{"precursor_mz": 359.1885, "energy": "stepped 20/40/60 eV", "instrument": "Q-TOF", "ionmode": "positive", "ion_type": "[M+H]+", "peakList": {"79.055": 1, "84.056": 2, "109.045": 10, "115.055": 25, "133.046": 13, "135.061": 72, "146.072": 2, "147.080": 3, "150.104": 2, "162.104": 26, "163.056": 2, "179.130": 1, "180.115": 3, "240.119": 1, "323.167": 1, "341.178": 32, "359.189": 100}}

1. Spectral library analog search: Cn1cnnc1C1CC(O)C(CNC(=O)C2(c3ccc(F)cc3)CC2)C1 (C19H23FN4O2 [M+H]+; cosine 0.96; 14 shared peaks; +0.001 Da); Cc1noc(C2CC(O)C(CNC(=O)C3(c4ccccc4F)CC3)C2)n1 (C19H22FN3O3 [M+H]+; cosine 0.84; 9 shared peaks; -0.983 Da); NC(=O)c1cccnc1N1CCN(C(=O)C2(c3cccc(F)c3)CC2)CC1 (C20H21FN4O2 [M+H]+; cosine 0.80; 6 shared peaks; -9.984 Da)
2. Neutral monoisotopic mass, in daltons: 358.1805
3. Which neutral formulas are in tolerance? C16H24F2N4O3 (-1.2 ppm), C19H23FN4O2 (+2.0 ppm), C15H28F2O7 (+2.6 ppm), C21H26O5 (+8.9 ppm); 61 CHNOPSFCl formulas within 10 ppm
4. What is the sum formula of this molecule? C19H23FN4O2
5. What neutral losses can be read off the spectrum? H2O (water) to 341.178
6. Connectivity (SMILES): Cn1cnnc1C1CC(O)C(CNC(=O)C2(c3cccc(F)c3)CC2)C1
